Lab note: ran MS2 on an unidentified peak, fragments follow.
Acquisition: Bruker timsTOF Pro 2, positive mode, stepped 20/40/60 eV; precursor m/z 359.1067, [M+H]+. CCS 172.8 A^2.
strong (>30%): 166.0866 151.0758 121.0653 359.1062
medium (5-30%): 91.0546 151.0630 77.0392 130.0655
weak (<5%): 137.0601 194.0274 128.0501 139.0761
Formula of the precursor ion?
C18H19N2O4S+
How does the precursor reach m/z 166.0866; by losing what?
C9H7NO2S
Identify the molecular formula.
C18H18N2O4S
Identified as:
N-[(2,4-dimethoxyphenyl)methyl]quinoline-3-sulfonamide
Structure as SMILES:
COc1ccc(CNS(=O)(=O)c2cnc3ccccc3c2)c(OC)c1
